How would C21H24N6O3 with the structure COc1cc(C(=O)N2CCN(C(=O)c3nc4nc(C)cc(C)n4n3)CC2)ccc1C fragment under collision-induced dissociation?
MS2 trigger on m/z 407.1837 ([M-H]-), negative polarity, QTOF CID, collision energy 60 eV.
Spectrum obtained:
- 66.0095|4
- 105.0460|24 = C6H5N2-
- 106.0425|4
- 146.0602|18 = C9H8NO-
- 147.0677|100 = C7H7N4-
- 161.0838|6
- 162.0563|7 = C9H8NO2-
- 173.0466|6 = C8H5N4O-
- 173.0827|3
- 176.0717|4 = C10H10NO2-
- 217.0977|10 = C12H13N2O2-
- 257.1164|46 = C12H13N6O-
